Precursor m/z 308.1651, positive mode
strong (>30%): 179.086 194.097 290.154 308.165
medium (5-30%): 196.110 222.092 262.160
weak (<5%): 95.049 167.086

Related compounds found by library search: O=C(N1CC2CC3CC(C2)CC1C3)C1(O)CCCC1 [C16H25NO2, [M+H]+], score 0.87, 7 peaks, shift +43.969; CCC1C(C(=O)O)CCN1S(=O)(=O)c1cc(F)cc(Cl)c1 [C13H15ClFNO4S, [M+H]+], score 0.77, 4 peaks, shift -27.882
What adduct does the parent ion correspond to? [M+H]+
Predicted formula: C20H21NO2
Which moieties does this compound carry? amide, alcohol, benzene ring
Connectivity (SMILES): O=C(N1Cc2ccccc2-c2ccccc2C1)C1(O)CCCC1
Instrument: Bruker timsTOF Pro 2
Energy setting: 20 eV
CCS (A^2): 172.2
